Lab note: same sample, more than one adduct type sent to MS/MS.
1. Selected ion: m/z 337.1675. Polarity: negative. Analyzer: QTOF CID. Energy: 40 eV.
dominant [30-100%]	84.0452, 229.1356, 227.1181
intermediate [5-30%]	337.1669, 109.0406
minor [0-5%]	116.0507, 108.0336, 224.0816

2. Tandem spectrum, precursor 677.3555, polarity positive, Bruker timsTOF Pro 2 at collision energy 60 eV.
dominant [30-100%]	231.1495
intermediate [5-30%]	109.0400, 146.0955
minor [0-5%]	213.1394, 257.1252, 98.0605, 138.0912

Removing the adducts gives 338.1748 from 337.1675 as [M-H]-, 338.1741 from 677.3555 as [2M+H]+.
formula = C19H22N4O2
fragments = from the [2M+H]+ precursor, 231.1495 C14H19N2O+; 146.0955 C10H12N+; 109.0400 C5H5N2O+
smiles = Cc1[nH]ncc1C(=O)N1CC(CCN2CCCC2=O)c2ccccc21
